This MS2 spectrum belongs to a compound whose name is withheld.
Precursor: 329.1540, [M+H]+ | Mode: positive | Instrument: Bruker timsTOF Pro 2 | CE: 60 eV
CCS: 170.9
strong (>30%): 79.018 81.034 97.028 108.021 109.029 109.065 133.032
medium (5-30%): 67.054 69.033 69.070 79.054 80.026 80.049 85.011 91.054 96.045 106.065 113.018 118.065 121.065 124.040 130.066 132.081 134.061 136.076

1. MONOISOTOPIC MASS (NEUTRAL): 328.1457
2. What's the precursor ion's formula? C15H25N2O4S+
3. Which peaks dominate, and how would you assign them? 133.032 C5H9O2S+, 81.034 C5H5O+, 79.018 C5H3O+
4. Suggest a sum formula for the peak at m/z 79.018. C5H3O+
5. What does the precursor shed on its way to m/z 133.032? C10H16N2O2
6. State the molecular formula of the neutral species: C15H24N2O4S
7. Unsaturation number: 5
8. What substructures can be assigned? amide; tertiary amine; furan
9. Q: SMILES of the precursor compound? CCN(CC)Cc1ccc(C(=O)NCC2CCS(=O)(=O)C2)o1
10. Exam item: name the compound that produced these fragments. 5-[(diethylamino)methyl]-N-[(1,1-dioxo-1lambda6-thiolan-3-yl)methyl]furan-2-carboxamide
